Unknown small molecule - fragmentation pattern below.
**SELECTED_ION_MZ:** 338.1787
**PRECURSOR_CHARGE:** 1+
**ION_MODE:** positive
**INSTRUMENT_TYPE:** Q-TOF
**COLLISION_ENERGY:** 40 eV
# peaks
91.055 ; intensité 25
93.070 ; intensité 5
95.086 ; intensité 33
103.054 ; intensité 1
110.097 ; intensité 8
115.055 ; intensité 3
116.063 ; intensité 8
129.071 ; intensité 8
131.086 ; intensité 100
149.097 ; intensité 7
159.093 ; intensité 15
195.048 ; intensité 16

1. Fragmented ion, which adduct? [M+H]+
2. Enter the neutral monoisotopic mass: 337.1712
3. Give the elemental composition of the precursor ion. C18H28NO3S+
4. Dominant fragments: 195.048 C10H11O2S+, 131.086 C10H11+, 129.071 C10H9+, 95.086 C7H11+, 91.055 C7H7+
5. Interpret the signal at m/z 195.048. C10H11O2S+
6. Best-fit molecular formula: C18H27NO3S
7. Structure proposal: COCCC1(CNS(=O)(=O)c2ccc3c(c2)CCCC3)CCC1
